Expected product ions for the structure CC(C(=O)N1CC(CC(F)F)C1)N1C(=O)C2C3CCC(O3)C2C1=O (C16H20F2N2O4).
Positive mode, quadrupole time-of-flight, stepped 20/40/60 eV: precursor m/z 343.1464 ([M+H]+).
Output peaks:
79.0542 [13] C6H7+
95.0491 [6] C6H7O+
97.0652 [6] C6H9O+
122.0781 [11] C5H10F2N+
176.0714 [6]
194.0817 [100]
222.0767 [10] C11H12NO4+
343.1467 [85] C16H21F2N2O4+
Ion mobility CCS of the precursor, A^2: 175.3
